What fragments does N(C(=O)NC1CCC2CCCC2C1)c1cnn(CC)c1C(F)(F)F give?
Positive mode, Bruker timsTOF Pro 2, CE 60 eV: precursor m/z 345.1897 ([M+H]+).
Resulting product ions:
mz,intensity,formula
158.017,100,C5H2F2N3O+
132.037,32,
81.071,21,C6H9+
186.048,21,C7H6F2N3O+
135.031,18,
135.067,11,
79.055,9,C6H7+
163.062,8,C7H7N4O+
107.036,7,
102.016,4,
160.069,3,
155.037,3,
152.044,2,C4H5F3N3+
77.039,2,C6H5+
